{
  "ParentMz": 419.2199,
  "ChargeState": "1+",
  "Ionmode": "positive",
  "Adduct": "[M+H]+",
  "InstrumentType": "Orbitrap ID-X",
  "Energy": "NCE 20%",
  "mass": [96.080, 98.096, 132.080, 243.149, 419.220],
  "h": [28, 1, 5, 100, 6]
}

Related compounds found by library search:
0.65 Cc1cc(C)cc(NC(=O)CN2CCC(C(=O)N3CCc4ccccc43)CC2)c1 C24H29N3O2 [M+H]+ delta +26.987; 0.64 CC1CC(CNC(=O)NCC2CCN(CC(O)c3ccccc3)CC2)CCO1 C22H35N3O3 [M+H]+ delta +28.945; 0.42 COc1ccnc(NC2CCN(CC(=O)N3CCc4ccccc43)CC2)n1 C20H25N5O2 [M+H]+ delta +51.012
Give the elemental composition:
C23H26N6O2
Give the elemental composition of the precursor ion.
C23H27N6O2+
Enter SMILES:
Cn1cc(-c2cnc(OC3CCN(CC(=O)N4CCc5ccccc54)CC3)nc2)cn1
